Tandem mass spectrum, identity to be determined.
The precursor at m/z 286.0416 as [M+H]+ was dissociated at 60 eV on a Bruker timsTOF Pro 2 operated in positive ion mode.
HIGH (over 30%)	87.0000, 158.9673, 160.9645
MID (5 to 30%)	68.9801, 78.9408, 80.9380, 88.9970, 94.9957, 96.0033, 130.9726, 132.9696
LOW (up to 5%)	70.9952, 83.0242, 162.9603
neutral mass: 285.0339
precursor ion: C11H13ClN3O2S+
fragments: 158.9673 C6H4ClOS+; 130.9726 C5H4ClS+; 94.9957 C5H3S+
formula: C11H12ClN3O2S
rdbe: 7
groups: amide; thiophene; aryl chloride
smiles: Cc1noc(CN(C)C(=O)c2scc(C)c2Cl)n1
